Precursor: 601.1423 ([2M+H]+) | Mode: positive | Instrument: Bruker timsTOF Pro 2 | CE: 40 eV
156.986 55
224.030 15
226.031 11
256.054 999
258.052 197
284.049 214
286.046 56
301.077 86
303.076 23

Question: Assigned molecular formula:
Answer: C13H14ClFN2O3
